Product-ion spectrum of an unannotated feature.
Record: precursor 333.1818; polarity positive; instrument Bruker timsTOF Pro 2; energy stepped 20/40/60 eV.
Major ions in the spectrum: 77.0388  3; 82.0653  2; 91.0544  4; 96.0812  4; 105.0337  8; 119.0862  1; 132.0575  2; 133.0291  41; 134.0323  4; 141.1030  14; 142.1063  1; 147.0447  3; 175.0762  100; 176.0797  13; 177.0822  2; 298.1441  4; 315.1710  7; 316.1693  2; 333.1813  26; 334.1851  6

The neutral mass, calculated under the [M+H]+ assumption, is 333.1818 - 1.0073 = 332.1745 Da.
Formula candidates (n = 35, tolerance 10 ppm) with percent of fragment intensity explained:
C9H26FN6O4P +2.4 ppm, 59%
C18H24N2O4 +2.8 ppm, 93%
C9H23F3N8S +8.1 ppm, 69%
C23H24O2 -9.4 ppm, 73%
C14H26FN4O2P -9.7 ppm, 62%
m/z 141.1030 unexplained by C23H24O2; explained by C18H24N2O4 as C7H13N2O+.
C18H24N2O4 explains the most fragment signal, so it is taken as the formula (+2.8 ppm, 8 rings plus double bonds).
Identify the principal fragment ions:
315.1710 C18H23N2O3+, loss of water (H2O)
298.1441 C18H20NO3+, loss of H5NO
175.0762 C11H11O2+, loss of C7H14N2O2
147.0447 C9H7O2+, loss of C9H18N2O2
141.1030 C7H13N2O+, loss of C11H12O3
133.0291 C8H5O2+, loss of C10H20N2O2
105.0337 C7H5O+, loss of C11H20N2O3; benzoyl
96.0812 C6H10N+, loss of C12H15NO4
91.0544 C7H7+, loss of C11H18N2O4
Here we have 2-[1-(3,3-dimethyl-2,3-dihydro-1-benzofuran-7-carbonyl)-3-hydroxypiperidin-3-yl]acetamide, C18H24N2O4, whose SMILES is O=C(N)CC1(O)CCCN(C(=O)c2cccc3c2OCC3(C)C)C1.
